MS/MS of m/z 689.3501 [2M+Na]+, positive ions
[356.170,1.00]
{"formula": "C16H23N5O3", "precursor_ion": "C32H46N10NaO6+", "fragments": "356.170 C16H23N5NaO3+", "instrument": "Bruker timsTOF Pro 2", "collision_energy": "20 eV", "ccs": "248.0"}
